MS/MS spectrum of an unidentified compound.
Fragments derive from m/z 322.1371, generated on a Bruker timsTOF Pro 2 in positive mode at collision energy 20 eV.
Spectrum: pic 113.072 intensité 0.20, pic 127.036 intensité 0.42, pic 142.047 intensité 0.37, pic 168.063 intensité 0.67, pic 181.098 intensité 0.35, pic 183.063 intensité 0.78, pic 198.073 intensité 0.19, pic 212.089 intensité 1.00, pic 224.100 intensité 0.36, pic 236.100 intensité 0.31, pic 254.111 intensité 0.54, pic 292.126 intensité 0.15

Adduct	[M+H]+
Formula	C16H17F2N3O2
Smiles	Fc1ccc(C2OCCC2NCc2noc(C3CC3)n2)cc1F
